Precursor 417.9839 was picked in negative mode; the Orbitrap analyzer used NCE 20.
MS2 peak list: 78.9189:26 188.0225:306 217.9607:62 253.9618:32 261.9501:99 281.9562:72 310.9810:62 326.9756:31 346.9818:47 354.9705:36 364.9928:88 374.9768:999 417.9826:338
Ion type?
[M-H]-
Based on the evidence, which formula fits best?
C17H11BrFN3O4
Formula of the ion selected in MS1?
C17H10BrFN3O4-
Diagnostic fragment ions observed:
78.9189 = bromide
Can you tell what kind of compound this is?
Benzenoids > Benzene and substituted derivatives > Halobenzenes
Canonical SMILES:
O=C1CC2(C(=O)N1)C(=O)N(Cc1ccc(Br)cc1F)C(=O)c1cccn12
Proposed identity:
Ranirestat
